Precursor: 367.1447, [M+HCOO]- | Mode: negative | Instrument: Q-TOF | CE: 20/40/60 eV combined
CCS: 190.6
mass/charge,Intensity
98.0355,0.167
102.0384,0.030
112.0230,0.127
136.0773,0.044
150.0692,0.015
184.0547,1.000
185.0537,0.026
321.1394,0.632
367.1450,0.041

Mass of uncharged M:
322.1463
Formula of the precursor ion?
C16H23N4O4S-
What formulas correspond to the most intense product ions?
321.1394 C15H21N4O2S-; 184.0547 C7H10N3OS-; 136.0773 C8H10NO-; 112.0230 C5H6NS-
What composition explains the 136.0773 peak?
C8H10NO-
What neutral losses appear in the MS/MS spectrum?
CH2O2 (formic acid from the adduct) to 321.1394
Give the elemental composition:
C15H22N4O2S
What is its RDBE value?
7
What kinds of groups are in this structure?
lactam, urea, thiazole
Structure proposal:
CCc1cnc(CNC(=O)NC23CCCCC2NC(=O)C3)s1
Structure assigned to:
rac-1-[(3aR,7aS)-2-oxo-octahydro-1H-indol-3a-yl]-3-[(5-ethyl-1,3-thiazol-2-yl)methyl]urea
